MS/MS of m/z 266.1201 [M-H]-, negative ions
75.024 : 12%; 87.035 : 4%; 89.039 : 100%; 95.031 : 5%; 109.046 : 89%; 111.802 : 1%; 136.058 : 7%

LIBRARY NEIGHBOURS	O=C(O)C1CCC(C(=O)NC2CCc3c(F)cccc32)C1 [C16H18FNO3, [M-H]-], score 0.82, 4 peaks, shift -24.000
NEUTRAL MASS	267.1271
CANDIDATE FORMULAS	C14H18FNO3 (+1.1 ppm), C11H19F2NO4 (-3.1 ppm), C7H15F2N7O2 (+6.9 ppm), C14H21NO2S (-7.2 ppm), C12H18ClN5 (+8.6 ppm); 16 CHNOPSFCl formulas within 10 ppm
FORMULA	C14H18FNO3
FRAGMENTS	136.058 C8H7FN-; 109.046 C7H6F-; 95.031 C6H4F-; 89.039 C7H5-; 75.024 C6H3-
RDBE	6
SMILES	O=C(O)CN(Cc1cccc(F)c1)CC1CCCO1
INSTRUMENT	Bruker timsTOF Pro 2
COLLISION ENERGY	60 eV
CCS	166.7
